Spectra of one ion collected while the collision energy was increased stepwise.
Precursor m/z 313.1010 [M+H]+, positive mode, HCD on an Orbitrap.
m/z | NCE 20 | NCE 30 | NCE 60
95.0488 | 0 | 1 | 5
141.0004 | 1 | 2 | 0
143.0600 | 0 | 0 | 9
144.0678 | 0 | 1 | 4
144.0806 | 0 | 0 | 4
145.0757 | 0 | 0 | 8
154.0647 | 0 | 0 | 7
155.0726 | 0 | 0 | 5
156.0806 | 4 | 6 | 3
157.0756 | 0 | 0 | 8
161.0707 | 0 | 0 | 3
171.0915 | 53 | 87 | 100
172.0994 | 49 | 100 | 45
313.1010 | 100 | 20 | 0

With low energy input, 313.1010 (C17H17N2O2S+) is the prominent product ion; with high energy input, 171.0915 (C11H11N2+) is.
What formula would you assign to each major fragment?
172.0994 C11H12N2+, 171.0915 C11H11N2+
What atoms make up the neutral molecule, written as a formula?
C17H16N2O2S
SMILES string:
Nc1cccc2c1c1c(n2S(=O)(=O)c2ccccc2)CCC1
Identified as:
4-(phenylsulfonyl)-1,2,3,4-tetrahydrocyclopenta[b]indol-8-amine
